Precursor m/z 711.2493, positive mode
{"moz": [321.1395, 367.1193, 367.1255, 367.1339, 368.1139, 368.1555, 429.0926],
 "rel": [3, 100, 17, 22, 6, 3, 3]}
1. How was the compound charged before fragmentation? [2M+Na]+
2. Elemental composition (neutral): C17H20N4O2S
3. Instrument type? Bruker timsTOF Pro 2
4. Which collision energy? 20/40/60 eV combined
5. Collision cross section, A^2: 246.3
